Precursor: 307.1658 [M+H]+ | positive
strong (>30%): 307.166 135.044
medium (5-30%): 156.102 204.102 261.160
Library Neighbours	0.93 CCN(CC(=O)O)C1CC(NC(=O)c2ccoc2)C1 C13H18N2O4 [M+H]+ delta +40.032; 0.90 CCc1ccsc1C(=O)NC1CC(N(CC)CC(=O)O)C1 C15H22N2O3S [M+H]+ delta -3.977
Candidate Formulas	C16H28ClFS (+0.3 ppm), C9H22N8O2S (-0.4 ppm), C16H22N2O4 (+1.8 ppm), C11H22F4N2O3 (+6.1 ppm); 25 CHNOPSFCl formulas within 10 ppm
Formula	C16H22N2O4
Fragments	204.102 C12H14NO2+; 156.102 C8H14NO2+; 135.044 C8H7O2+
Name	2-{ethyl[3-(2-methoxybenzamido)cyclobutyl]amino}acetic acid
Smiles	CCN(CC(=O)O)C1CC(NC(=O)c2ccccc2OC)C1
Instrument	Bruker timsTOF Pro 2
Collision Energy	20 eV
Ccs	175.0
